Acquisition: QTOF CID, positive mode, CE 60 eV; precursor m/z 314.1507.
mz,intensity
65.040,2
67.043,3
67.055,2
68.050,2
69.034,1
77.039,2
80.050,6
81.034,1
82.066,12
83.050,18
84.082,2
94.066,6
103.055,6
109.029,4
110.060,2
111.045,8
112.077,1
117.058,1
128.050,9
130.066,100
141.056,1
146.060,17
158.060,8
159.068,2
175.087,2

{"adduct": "[M+H]+", "formula": "C17H19N3O3", "smiles": "O=C(NCc1cc(=O)[nH]c2ccccc12)C12CNCC1COC2"}
